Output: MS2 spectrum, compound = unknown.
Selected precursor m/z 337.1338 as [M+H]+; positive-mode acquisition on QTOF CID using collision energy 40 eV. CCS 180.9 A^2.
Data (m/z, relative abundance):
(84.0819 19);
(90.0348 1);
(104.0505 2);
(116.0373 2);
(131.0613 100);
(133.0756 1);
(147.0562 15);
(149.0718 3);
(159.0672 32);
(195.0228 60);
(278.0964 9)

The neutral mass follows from [M+H]+ as 337.1338 - 1.0073 = 336.1265 Da.
65 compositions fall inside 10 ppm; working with C15H20N4O3S (+2.7 ppm; RDBE 8).
Main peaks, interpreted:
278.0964 C13H16N3O2S+, loss of C2H5NO
195.0228 C8H7N2O2S+, loss of C7H14N2O
131.0613 C8H7N2+, loss of C7H14N2O3S
84.0819 C5H10N+, loss of C10H11N3O3S; tetrahydropyridinium (piperidine type)
The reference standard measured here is N-methyl-1-[(1-methyl-1H-1,3-benzodiazol-5-yl)sulfonyl]piperidine-2-carboxamide, C15H20N4O3S, c12cc(S(=O)(=O)N3CCCCC3C(=O)NC)ccc1n(C)cn2.
Stereochemistry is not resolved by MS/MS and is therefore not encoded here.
